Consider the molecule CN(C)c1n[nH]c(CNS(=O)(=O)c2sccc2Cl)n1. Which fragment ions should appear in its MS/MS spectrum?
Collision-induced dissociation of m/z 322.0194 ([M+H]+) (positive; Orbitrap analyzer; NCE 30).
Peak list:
      Mass        int
---------------------
   71.0604          6
  125.0821        100
  140.0931          4
  143.0928         33
  204.0551         11
  322.0195          5
